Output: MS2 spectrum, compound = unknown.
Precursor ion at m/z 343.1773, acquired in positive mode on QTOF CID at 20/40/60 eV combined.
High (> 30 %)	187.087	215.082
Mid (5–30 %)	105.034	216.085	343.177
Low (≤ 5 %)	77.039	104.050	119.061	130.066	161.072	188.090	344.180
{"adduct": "[M+H]+", "formula": "C18H22N4O3", "smiles": "CC(=O)N1CCN(C(=O)CCCc2nnc(-c3ccccc3)o2)CC1"}
